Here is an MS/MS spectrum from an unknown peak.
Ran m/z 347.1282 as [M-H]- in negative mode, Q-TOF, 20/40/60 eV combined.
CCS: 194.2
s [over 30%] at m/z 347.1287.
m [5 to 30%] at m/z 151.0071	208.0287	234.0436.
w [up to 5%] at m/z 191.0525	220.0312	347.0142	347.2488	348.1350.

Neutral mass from [M-H]-: 347.1282 + 1.0073 = 348.1355 Da.
Formula: C17H21ClN4O2, +0.5 ppm, RDBE 9 (one of 82 candidates at 10 ppm).
Reading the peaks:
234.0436 C11H9ClN3O-, loss of C6H11NO
208.0287 C9H7ClN3O-, loss of C8H13NO
151.0071 C7H4ClN2-, loss of C10H16N2O2
Substructures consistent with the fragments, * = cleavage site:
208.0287 *N(*)CC(=O)Nc1ccc(C#N)c(Cl)c1
151.0071 *Nc1ccc(C#N)c(Cl)c1
Verdict: CN(C)C(=O)C1CCCN(CC(=O)Nc2ccc(C#N)c(Cl)c2)C1 (formula C17H21ClN4O2).
